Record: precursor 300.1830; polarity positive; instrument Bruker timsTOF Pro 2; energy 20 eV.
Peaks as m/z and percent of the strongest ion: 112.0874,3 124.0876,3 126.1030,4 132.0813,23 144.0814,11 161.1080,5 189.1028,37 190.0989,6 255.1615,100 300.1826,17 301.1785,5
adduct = [M+H]+
formula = C16H21N5O
smiles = CCc1nnc(CN2Cc3ccccc3CC2C(N)=O)n1C
